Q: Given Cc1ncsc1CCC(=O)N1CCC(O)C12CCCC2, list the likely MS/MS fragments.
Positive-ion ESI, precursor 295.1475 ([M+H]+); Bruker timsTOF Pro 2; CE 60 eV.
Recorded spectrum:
Intense, 30-100%: 126.038, 112.022, 79.055, 77.039 | Moderate, 5-30%: 154.032, 150.091, 124.112, 122.097, 107.086, 105.070, 100.022, 99.027, 95.086, 91.055, 85.011, 81.070
Ion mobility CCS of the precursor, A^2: 173.7
